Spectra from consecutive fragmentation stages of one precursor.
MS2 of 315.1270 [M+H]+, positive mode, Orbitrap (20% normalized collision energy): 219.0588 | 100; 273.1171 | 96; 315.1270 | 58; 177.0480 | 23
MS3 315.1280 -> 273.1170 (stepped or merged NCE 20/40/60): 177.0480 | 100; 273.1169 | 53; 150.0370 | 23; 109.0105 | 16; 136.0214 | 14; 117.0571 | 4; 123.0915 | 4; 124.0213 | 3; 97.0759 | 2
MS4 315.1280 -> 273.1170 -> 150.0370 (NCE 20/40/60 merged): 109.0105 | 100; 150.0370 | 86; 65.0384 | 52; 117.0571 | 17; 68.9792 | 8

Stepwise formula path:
C16H19N4OS+ -(C2H2O)-> C14H17N4S+
Formula	C16H18N4OS
Smiles	CC(=O)N(CCn1nc(C)cc1C)c1nc2ccccc2s1
